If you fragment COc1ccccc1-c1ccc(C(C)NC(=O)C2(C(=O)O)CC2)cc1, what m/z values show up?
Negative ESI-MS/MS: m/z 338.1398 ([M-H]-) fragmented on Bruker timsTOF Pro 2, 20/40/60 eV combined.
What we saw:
Big peaks (> 30 %)	210.093 [C14H12NO-]; 294.151 [C19H20NO2-]; 338.140 [C20H20NO4-]
Mid-size peaks (5–30 %)	194.061 [C13H8NO-]; 264.104 [C17H14NO2-]; 279.128 [C18H17NO2-]
Small peaks (≤ 5 %)	168.058 [C12H8O-]; 183.081 [C13H11O-]; 196.079 [C13H10NO-]
CCS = 194.7
